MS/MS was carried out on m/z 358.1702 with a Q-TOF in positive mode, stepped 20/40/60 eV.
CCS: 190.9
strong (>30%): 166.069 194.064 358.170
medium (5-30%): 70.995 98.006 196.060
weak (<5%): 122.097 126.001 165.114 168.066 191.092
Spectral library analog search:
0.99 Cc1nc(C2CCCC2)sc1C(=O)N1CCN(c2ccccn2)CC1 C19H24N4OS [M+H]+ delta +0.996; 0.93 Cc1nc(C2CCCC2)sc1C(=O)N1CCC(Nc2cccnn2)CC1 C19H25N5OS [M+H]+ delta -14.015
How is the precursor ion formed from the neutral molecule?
[M+H]+
Formula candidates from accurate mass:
C14H26ClF2N3O3 (-0.4 ppm), C18H23N5OS (+1.7 ppm), C11H24FN5O7 (-8.5 ppm); 53 CHNOPSFCl formulas within 10 ppm
Formula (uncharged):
C18H23N5OS
Peak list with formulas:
194.064 C10H12NOS+, 166.069 C9H12NS+, 98.006 C4H4NS+
Anyone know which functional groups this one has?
amide, piperazine, thiazole
Inferred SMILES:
Cc1nc(C2CCCC2)sc1C(=O)N1CCN(c2cccnn2)CC1
